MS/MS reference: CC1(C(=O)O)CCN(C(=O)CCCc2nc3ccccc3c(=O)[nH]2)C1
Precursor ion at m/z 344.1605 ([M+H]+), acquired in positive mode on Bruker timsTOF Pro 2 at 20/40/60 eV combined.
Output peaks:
strong (>30%): 187.0875 [C11H11N2O+] 215.0819 [C12H11N2O2+] 344.1609 [C18H22N3O4+]
medium (5-30%): 84.0813 [C5H10N+] 130.0870 [C6H12NO2+] 173.0720 [C10H9N2O+]
weak (<5%): 92.0497 [C6H6N+] 112.0763 [C6H10NO+] 120.0450 [C7H6NO+] 144.0453 [C9H6NO+] 161.0718 [C9H9N2O+] 170.0606 [C11H8NO+]
